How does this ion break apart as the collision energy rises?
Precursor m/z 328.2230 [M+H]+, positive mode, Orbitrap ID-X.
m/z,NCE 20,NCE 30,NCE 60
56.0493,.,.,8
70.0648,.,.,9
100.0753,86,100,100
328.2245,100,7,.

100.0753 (C5H10NO+) becomes the base peak at high energy, while 328.2245 (C16H30N3O4+) holds that role at low energy.
Which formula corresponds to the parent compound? C16H29N3O4
SMILES: CC(C)CC(C(=O)O)N1CCN(C(=O)CN2CCOCC2)CC1
